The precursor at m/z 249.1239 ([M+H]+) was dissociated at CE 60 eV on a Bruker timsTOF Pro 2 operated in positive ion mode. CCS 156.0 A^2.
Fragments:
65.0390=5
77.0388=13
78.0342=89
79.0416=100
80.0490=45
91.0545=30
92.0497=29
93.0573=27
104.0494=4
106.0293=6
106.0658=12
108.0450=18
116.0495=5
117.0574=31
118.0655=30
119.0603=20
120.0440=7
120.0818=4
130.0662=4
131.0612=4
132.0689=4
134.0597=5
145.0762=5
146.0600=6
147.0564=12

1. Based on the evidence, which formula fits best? C13H16N2O3
2. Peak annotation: 147.0564 C8H7N2O+, 119.0603 C7H7N2+, 108.0450 C6H6NO+, 106.0658 C7H8N+, 80.0490 C5H6N+, 79.0416 C5H5N+, 78.0342 C5H4N+, 77.0388 C6H5+
3. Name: 3-[N-cyclopropyl-1-(pyridin-3-yl)formamido]-2-methylpropanoic acid
4. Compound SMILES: CC(CN(C(=O)c1cccnc1)C1CC1)C(=O)O
